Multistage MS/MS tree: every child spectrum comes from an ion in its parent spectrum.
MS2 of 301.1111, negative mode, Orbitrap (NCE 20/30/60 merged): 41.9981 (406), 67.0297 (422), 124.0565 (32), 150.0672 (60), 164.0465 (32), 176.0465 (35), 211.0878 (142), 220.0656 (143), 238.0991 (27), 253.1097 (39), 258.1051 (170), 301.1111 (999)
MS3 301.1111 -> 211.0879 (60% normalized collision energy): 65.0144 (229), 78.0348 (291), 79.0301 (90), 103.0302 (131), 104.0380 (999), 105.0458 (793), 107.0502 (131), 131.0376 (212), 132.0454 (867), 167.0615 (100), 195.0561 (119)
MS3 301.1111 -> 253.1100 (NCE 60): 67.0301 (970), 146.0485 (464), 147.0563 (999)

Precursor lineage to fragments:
C15H14FN4O2- -(CHFO)-> C14H13N4O-
{"adduct": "[M-H]-", "formula": "C15H15FN4O2", "smiles": "Cc1ccc(F)c(N2C(=O)NC(C)(Cn3cccn3)C2=O)c1"}
